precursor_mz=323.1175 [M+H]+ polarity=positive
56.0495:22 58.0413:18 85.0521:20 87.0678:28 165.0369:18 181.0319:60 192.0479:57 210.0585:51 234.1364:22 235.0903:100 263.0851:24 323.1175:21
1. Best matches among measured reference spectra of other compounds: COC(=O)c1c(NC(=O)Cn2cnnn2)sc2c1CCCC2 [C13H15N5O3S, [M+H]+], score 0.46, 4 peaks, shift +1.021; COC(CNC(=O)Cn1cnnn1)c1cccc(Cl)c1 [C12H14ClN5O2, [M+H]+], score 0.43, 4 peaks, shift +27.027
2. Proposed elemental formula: C14H18N4O3S
3. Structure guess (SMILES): COCCNC(=O)Cn1nnc2sc3c(c2c1=O)CCCC3
4. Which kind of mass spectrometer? Orbitrap ID-X
5. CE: NCE 20%
